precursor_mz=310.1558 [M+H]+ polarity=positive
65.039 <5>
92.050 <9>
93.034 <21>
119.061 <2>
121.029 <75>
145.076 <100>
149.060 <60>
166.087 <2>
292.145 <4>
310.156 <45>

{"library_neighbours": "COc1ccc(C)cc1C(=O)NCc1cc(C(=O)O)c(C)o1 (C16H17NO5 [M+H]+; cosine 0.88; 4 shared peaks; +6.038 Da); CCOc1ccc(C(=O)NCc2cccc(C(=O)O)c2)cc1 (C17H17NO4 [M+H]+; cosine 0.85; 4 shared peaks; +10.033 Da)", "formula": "C18H19N3O2", "fragments": "292.145 C18H18N3O+, 149.060 C9H9O2+, 145.076 C9H9N2+, 121.029 C7H5O2+, 93.034 C6H5O+, 92.050 C6H6N+, 65.039 C5H5+", "smiles": "CCOc1ccc(C(=O)NCCc2nc3ccccc3[nH]2)cc1", "name": "N-[2-(1H-1,3-benzodiazol-2-yl)ethyl]-4-ethoxybenzamide", "instrument": "Bruker timsTOF Pro 2", "collision_energy": "stepped 20/40/60 eV", "ccs": "180.2"}
